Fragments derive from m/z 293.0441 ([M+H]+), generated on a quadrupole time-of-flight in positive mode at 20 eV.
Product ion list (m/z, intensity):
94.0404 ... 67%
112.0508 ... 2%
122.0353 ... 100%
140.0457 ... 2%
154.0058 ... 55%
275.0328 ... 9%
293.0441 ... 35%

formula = C12H9ClN4O3
smiles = Nc1nccnc1C(=O)Nc1cc(Cl)cc(C(=O)O)c1
